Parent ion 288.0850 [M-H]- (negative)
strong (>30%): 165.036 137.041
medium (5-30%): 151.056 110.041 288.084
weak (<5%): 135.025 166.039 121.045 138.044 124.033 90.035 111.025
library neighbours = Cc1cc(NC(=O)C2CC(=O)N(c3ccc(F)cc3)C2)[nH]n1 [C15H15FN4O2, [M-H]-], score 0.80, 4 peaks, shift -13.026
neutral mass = 289.0914
candidate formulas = C16H13F2NO2 (+2.9 ppm), C6H11F4N7O2 (+4.3 ppm), C16H16FNOS (-4.8 ppm), C15H15NO5 (-9.5 ppm), C9H18F3N3S2 (+9.9 ppm); 38 CHNOPSFCl formulas within 10 ppm
formula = C16H13F2NO2
smiles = O=C(Nc1cccc(F)c1)C1COc2ccc(F)cc2C1
instrument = Bruker timsTOF Pro 2
collision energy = 20/40/60 eV combined
